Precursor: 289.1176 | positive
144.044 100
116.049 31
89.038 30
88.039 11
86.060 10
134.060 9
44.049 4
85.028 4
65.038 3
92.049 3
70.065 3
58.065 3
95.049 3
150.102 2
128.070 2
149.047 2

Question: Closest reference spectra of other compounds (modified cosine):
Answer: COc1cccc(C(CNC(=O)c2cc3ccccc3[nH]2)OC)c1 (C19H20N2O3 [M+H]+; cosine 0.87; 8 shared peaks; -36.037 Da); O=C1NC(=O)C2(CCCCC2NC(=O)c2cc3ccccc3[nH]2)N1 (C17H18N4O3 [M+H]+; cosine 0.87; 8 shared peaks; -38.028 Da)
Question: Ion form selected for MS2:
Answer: [M+H]+
Question: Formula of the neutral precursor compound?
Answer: C15H16N2O4
Question: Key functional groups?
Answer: carboxylic acid, amide, benzene ring, indole, morpholine
Question: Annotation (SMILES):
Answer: O=C(O)CC1CN(C(=O)c2cc3ccccc3[nH]2)CCO1
Question: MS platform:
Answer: Orbitrap ID-X
Question: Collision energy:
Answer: 60% (normalized)
